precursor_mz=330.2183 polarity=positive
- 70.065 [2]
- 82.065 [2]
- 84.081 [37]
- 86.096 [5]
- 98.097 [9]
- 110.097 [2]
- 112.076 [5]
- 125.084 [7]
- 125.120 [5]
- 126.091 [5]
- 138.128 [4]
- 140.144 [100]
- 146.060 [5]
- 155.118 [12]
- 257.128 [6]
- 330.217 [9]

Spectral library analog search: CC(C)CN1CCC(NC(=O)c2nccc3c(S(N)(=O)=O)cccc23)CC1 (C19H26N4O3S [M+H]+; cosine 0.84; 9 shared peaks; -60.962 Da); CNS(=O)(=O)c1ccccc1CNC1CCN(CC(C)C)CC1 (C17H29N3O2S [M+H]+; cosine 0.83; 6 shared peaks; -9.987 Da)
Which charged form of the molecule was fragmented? [M+H]+
Predicted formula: C19H27N3O2
For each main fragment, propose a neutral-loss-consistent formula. 155.118 C8H15N2O+; 140.144 C9H18N+; 84.081 C5H10N+
Write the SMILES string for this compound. CC(C)CN1CCC(NC(=O)COc2ccc(CC#N)cc2)CC1
Name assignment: 2-[4-(cyanomethyl)phenoxy]-N-[1-(2-methylpropyl)piperidin-4-yl]acetamide
Instrument: Bruker timsTOF Pro 2
Which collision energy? 40 eV
Collision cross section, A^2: 175.3
